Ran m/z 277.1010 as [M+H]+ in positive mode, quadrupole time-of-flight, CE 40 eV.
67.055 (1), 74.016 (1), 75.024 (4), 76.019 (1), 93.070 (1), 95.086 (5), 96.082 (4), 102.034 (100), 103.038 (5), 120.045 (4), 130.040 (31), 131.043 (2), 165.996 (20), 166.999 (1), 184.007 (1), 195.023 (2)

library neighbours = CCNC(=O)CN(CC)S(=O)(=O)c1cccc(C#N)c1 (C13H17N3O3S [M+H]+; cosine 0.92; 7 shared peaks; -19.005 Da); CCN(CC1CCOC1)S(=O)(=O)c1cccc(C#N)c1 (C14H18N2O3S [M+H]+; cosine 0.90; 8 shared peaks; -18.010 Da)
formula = C14H16N2O2S
smiles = CC1=C(C)CN(S(=O)(=O)c2ccccc2C#N)CC1
name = 2-[(4,5-dimethyl-1,2,3,6-tetrahydropyridin-1-yl)sulfonyl]benzonitrile
